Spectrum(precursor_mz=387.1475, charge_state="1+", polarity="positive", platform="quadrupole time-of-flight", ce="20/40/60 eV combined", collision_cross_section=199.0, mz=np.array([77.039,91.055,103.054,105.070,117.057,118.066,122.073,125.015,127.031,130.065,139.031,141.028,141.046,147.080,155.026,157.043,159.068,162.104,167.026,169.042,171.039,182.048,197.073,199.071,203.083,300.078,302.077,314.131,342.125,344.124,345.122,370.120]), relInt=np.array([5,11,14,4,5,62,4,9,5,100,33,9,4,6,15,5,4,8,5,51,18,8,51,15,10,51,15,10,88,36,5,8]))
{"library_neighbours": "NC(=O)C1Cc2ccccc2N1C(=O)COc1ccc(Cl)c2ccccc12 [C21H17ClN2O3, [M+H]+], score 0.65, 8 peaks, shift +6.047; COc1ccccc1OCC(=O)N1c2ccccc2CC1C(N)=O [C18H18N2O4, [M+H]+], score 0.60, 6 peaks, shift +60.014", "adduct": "[M+H]+", "formula": "C21H23ClN2O3", "fragments": "342.125 C20H21ClNO2+, 197.073 C11H14ClO+, 169.042 C9H10ClO+, 130.065 C9H8N+, 118.066 C8H8N+", "groups": "amide, benzene ring, aryl chloride", "smiles": "Cc1cc(OCC(=O)N2c3ccccc3CC2C(N)=O)c(C(C)C)cc1Cl"}
